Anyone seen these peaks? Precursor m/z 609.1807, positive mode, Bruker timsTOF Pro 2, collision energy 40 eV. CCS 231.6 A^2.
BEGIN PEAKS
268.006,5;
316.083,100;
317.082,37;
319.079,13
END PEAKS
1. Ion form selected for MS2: [2M+H]+
2. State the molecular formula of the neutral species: C15H16N2O3S
3. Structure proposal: CCC(C)(NC(=O)c1ccc(C(=O)O)cc1)c1nccs1
